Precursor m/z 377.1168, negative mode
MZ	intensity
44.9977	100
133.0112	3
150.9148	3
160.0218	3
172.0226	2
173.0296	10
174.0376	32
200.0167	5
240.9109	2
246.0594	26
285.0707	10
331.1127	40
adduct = [M+HCOO]-
neutral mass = 332.1195
formula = C17H20N2O3S
rdbe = 9
groups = ester, urea, benzene ring, thiophene
smiles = CCCNC(=O)Nc1cc(-c2ccccc2)sc1C(=O)OCC
instrument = Orbitrap ID-X
collision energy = NCE 15/20/60 merged
